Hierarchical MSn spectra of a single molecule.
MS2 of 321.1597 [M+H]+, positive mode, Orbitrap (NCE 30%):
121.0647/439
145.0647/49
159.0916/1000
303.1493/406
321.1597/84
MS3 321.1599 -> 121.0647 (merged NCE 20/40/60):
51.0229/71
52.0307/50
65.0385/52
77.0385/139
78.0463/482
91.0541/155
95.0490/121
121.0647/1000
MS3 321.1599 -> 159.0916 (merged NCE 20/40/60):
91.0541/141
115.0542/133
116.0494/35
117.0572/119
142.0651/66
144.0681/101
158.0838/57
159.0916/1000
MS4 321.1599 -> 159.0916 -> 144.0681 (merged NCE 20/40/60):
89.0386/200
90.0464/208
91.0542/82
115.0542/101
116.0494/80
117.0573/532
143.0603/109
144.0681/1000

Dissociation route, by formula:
C20H21N2O2+ -(C12H12N2O)-> C8H9O+
C20H21N2O2+ -(C10H10O2)-> C10H11N2+ -(CH3)-> C9H8N2+
Q: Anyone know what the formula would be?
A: C20H20N2O2
Q: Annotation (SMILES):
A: COc1ccc(CCC(=O)Nc2cccc3ccc(C)nc23)cc1
